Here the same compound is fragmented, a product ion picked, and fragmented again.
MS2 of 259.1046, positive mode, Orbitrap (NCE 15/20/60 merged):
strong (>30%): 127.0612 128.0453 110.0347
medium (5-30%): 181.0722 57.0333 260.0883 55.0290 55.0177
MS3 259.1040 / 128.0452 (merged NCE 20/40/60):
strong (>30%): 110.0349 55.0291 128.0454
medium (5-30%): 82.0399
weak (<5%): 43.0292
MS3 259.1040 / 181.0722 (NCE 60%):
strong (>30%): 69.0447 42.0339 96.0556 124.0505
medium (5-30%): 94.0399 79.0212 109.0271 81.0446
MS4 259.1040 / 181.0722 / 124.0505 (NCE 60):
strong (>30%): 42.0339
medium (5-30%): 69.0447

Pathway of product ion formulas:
C9H15N4O5+, minus C2H6O3 gives C7H9N4O2+, minus C2H3NO gives C5H6N3O+
Q: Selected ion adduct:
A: [M+H]+
Q: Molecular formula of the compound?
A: C9H14N4O5
Q: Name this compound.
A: Acadesine
Q: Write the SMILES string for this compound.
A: NC(=O)c1ncn(C2OC(CO)C(O)C2O)c1N
Q: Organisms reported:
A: Neurospora crassa
